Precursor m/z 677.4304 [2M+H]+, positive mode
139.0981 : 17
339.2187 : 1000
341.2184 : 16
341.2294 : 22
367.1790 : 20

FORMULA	C20H26N4O
FRAGMENTS	339.2187 C20H27N4O+
GROUPS	amide; benzene ring
SMILES	Cc1nnc2n1CCN(C(=O)CC1CCC(C)(C)c3ccccc31)C2
INSTRUMENT	Bruker timsTOF Pro 2
COLLISION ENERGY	20/40/60 eV combined
CCS	254.1
